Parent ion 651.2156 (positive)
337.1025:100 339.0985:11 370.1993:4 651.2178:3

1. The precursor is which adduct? [2M+Na]+
2. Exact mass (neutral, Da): 314.1123
3. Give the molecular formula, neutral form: C14H22N2O2S2
4. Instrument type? Bruker timsTOF Pro 2
5. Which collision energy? 20 eV
6. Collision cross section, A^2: 262.5
